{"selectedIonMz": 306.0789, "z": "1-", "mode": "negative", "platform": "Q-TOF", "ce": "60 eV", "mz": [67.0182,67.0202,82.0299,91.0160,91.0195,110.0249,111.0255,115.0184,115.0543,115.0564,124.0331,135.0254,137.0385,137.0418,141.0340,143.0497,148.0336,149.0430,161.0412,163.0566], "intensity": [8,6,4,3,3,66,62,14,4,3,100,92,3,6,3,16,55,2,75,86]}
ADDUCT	[M-H]-
NEUTRAL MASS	307.0856
FORMULA	C15H14FNO5
SMILES	O=C(O)CCNC(=O)c1ccc(COc2ccc(F)cc2)o1
